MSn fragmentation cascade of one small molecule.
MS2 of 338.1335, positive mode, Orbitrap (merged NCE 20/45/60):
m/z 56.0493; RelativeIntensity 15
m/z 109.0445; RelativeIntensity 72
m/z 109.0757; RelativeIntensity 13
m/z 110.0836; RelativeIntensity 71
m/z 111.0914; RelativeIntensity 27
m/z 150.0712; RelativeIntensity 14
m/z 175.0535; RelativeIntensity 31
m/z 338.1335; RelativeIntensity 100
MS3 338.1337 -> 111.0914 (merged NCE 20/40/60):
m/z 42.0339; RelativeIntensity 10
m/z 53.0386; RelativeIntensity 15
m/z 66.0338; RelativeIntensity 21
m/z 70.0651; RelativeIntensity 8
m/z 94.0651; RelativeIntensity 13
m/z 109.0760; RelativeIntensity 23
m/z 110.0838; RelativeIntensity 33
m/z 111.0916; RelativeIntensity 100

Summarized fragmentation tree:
C16H21FN3O2S+ -(C10H10FNO2S)-> C6H11N2+
Adduct: [M+H]+
Formula: C16H20FN3O2S
Smiles: Cc1nn(C)c(C)c1S(=O)(=O)N(Cc1ccccc1F)C1CC1
